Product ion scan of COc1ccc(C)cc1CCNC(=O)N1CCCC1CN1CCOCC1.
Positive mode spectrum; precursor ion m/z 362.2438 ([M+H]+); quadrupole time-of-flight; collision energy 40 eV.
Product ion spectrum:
S > 30 % | 84.082 [C5H10N+] 149.097 [C10H13O+] 275.176 [C16H23N2O2+]
M 5–30 % | 112.076 [C6H10NO+] 119.086 [C9H11+] 134.073 [C7H8N3+] 171.150 [C9H19N2O+] 197.130 [C10H17N2O2+]
W ≤ 5 % | 91.055 [C7H7+] 100.076 [C5H10NO+] 117.071 [C9H9+] 139.087 [C7H11N2O+] 141.104 [C7H13N2O+] 169.134 [C9H17N2O+]
